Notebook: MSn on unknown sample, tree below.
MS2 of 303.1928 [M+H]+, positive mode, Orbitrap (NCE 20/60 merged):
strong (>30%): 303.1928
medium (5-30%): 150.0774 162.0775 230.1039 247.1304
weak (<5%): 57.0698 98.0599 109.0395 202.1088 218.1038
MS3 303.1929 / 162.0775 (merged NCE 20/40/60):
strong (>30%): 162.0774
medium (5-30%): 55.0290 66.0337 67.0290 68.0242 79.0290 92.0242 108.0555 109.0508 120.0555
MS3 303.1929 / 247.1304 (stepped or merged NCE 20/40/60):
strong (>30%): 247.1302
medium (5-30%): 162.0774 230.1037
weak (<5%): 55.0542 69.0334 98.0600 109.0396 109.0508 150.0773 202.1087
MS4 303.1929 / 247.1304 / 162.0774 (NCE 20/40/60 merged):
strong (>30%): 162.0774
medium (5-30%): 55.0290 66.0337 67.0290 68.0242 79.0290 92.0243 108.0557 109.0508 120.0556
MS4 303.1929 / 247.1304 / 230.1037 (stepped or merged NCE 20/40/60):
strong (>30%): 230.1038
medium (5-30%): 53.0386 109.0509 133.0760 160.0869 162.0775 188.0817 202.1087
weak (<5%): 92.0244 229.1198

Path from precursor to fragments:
C15H23N6O+, minus C8H15NO gives C7H8N5+
C15H23N6O+, minus C4H8 gives C11H15N6O+, minus C4H7NO gives C7H8N5+
C15H23N6O+, minus C4H8 gives C11H15N6O+, minus H3N gives C11H12N5O+
- Best-fit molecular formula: C15H22N6O
- Tentative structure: Cc1cc(N2CCC(C(=O)NC(C)(C)C)C2)n2ncnc2n1
